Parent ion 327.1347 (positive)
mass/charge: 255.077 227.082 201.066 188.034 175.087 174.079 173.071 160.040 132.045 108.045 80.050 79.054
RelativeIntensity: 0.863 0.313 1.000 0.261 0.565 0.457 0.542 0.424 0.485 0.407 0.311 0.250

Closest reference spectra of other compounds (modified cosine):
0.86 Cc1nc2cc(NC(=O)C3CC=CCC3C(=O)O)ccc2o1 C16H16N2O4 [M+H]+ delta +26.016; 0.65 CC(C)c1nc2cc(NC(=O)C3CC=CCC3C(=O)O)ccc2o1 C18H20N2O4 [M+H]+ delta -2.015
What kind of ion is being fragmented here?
[M+H]+
Molecular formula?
C18H18N2O4
Label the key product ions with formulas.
255.077 C14H11N2O3+; 201.066 C11H9N2O2+; 175.087 C10H11N2O+; 173.071 C10H9N2O+; 132.045 C8H6NO+
Calculate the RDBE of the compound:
11
Structure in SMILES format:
C1C=CCC(C(=O)O)C1C(=O)Nc1ccc2oc(C3CC3)nc2c1
Known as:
6-[(2-cyclopropyl-1,3-benzoxazol-5-yl)carbamoyl]cyclohex-3-ene-1-carboxylic acid
Instrument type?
Bruker timsTOF Pro 2
Collision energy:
60 eV
Collision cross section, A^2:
183.3
